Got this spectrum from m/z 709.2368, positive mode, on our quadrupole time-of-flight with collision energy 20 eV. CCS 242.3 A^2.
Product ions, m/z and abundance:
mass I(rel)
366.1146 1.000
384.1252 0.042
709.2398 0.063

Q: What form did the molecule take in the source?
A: [2M+Na]+
Q: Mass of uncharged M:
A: 343.1242
Q: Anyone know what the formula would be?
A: C19H21NO3S
Q: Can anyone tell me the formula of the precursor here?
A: C38H42N2NaO6S2+
